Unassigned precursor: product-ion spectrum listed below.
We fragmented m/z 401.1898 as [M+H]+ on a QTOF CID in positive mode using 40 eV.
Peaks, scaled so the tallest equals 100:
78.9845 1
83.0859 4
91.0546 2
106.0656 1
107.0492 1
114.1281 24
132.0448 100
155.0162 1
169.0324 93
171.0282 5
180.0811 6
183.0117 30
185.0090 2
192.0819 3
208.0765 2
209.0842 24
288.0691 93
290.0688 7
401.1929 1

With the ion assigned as [M+H]+, the free molecule has mass 401.1898 - 1.0073 = 400.1825.
formula_candidates=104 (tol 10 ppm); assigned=C22H28N2O3S; error=+1.1 ppm; rdbe=10
How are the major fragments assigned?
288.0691 C15H14NO3S+, loss of C7H15N
209.0842 C14H11NO+, loss of C8H18NO2S
183.0117 C8H7O3S+, loss of C14H22N2
180.0811 C13H10N+, loss of C9H19NO3S
132.0448 C8H6NO+, loss of C14H23NO2S
114.1281 C7H16N+, loss of C15H13NO3S
83.0859 C6H11+, loss of C16H18N2O3S
Fragment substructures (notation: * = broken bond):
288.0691 *Cc1ccccc1NC(=O)c1cccc(S(C)(=O)=O)c1
209.0842 *Cc1ccccc1NC(=O)c1cccc(*)c1
183.0117 *C(=O)c1cccc(S(C)(=O)=O)c1
132.0448 *Cc1ccccc1NC(*)=O
The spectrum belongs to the C22H28N2O3S compound N(C)(Cc1ccccc1NC(=O)c1cccc(S(C)(=O)=O)c1)C1CCCCC1.
